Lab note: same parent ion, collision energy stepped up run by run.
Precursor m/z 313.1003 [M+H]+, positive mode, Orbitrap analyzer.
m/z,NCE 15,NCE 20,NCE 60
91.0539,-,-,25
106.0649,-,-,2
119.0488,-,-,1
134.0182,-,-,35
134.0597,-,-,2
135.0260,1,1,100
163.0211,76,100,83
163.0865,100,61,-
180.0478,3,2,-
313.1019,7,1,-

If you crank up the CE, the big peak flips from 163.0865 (C9H11N2O+) to 135.0260 (C8H7S+).
- Annotated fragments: 163.0865 C9H11N2O+; 163.0211 C9H7OS+; 135.0260 C8H7S+; 134.0182 C8H6S+; 91.0539 C7H7+
- Elemental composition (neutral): C17H16N2O2S
- Proposed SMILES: Cc1ccccc1NC(=O)NCc1cc(-c2ccoc2)cs1
